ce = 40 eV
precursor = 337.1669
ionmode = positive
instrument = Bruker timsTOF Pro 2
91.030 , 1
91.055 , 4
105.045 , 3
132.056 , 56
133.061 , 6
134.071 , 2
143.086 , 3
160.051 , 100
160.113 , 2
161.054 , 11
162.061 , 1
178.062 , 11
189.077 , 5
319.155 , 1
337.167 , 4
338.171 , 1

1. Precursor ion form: [M+H]+
2. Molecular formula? C19H20N4O2
3. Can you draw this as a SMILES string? Cc1nc2c(C(=O)N3CCC(CO)(c4ccccc4)C3)ccnc2[nH]1
